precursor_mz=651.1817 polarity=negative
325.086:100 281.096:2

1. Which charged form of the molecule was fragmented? [2M-H]-
2. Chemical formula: C14H18N2O5S
3. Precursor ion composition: C28H35N4O10S2-
4. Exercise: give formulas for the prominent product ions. 325.086 C14H17N2O5S-
5. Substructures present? carboxylic acid; amide; sulfonamide; benzene ring
6. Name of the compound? rac-4-[({[(1R,2R)-2-ethylcyclopropyl]carbamoyl}methyl)sulfamoyl]benzoic acid
7. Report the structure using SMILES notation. CCC1CC1NC(=O)CNS(=O)(=O)c1ccc(C(=O)O)cc1
8. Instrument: Bruker timsTOF Pro 2
9. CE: 20 eV
10. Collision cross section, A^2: 238.1
